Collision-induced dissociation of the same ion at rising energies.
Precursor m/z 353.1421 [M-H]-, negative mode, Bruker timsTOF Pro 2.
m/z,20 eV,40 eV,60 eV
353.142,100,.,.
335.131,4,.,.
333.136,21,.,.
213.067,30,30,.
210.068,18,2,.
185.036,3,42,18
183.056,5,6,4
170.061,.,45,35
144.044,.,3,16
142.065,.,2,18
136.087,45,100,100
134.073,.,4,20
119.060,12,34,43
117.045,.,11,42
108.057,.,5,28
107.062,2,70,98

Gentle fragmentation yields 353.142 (C19H18FN4O2-) as the main ion, while stronger fragmentation makes 136.087 (C7H10N3-) the main ion.
Formula: C19H19FN4O2
Smiles: O=C(CCc1ncc(-c2ccccc2F)o1)N1CCCC1c1ncc[nH]1
